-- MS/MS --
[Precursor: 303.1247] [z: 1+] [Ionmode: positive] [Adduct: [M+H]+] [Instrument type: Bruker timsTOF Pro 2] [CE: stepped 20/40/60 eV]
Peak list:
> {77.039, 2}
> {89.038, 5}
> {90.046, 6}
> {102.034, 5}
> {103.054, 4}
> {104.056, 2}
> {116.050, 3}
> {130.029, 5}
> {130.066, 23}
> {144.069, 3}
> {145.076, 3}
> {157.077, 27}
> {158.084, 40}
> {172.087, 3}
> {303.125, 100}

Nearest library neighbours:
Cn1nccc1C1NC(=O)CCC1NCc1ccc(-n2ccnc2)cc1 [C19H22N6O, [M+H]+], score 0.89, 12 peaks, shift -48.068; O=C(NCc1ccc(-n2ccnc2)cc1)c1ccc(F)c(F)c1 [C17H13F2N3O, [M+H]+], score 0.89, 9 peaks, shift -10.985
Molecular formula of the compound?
C18H14N4O
Formula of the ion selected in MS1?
C18H15N4O+
Q: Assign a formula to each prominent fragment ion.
158.084 C10H10N2+; 157.077 C10H9N2+; 90.046 C7H6+
Double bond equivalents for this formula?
14
What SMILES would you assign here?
N#Cc1ccc(C(=O)NCc2ccc(-n3ccnc3)cc2)cc1
What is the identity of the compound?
4-cyano-N-{[4-(1H-imidazol-1-yl)phenyl]methyl}benzamide
